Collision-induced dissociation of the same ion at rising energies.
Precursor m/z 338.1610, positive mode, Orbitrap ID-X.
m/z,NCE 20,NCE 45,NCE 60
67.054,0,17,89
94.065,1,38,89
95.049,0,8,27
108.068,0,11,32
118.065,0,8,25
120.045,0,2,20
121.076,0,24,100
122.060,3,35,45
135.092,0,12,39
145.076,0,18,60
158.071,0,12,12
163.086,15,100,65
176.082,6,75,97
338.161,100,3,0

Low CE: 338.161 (C18H20N5O2+) most intense. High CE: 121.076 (C7H9N2+) most intense.
adduct	[M+H]+
fragments	176.082 C9H10N3O+, 163.086 C9H11N2O+, 158.071 C9H8N3+, 145.076 C9H9N2+, 135.092 C8H11N2+, 121.076 C7H9N2+, 118.065 C8H8N+, 95.049 C6H7O+
formula	C18H19N5O2
smiles	Cc1ncc(C(=O)Oc2ccc(-c3ncn(C)n3)cc2)c(C(C)C)n1
